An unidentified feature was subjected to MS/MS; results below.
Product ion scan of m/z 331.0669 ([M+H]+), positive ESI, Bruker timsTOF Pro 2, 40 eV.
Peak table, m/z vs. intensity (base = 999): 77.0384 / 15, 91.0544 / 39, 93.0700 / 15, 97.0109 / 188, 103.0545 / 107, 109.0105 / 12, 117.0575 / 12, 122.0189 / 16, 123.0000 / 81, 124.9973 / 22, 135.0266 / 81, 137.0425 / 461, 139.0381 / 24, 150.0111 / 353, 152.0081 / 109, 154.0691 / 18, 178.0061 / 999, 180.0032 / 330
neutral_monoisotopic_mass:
330.0594
The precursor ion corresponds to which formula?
C17H16ClN2OS+
Peak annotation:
178.0061 C9H5ClNO+; 150.0111 C8H5ClN+; 137.0425 C8H9S+; 135.0266 C8H7S+; 97.0109 C5H5S+
m/z 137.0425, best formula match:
C8H9S+
Loss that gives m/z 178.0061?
C8H11NS
Neutral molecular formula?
C17H15ClN2OS
Degrees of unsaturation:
11
Functional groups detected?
amide, benzene ring, indole, thiophene, aryl chloride
Any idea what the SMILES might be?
O=C(c1[nH]c2ccccc2c1Cl)N1CC(Cc2ccsc2)C1
